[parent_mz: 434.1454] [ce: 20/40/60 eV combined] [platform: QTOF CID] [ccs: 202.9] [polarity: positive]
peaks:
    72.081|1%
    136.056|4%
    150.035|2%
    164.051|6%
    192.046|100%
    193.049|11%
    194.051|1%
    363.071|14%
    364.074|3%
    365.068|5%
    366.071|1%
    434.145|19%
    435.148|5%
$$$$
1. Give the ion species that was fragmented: [M+H]+
2. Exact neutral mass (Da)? 433.1369
3. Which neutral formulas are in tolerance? C13H29FN5O4PS2 (-0.3 ppm), C19H28FNO5S2 (-2.7 ppm), C22H22ClF2N3O2 (+2.9 ppm), C18H31Cl2F2NO2S (-9.1 ppm), C20H29Cl2NO5 (-9.6 ppm); 196 CHNOPSFCl formulas within 10 ppm
4. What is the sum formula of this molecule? C22H22ClF2N3O2
5. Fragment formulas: 363.071 C18H14ClF2N2O2+, 192.046 C10H7FNO2+, 164.051 C9H7FNO+, 136.056 C8H7FN+
6. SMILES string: O=C1CCc2cc(C(=O)NCC(c3c(F)cccc3Cl)N3CCCC3)c(F)cc2N1
